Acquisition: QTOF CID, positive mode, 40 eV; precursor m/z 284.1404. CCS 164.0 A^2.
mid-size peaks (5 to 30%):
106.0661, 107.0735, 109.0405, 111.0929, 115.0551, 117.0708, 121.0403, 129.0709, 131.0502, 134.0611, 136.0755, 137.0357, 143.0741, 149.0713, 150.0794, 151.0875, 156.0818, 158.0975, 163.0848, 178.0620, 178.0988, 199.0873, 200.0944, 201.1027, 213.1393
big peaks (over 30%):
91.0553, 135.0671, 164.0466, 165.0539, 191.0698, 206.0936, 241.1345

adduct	[M+H]+
neutral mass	283.1321
formula	C16H17N3O2
smiles	C=CCN1CC2=C(C1=O)C(c1ccccc1)NC(=O)N2C
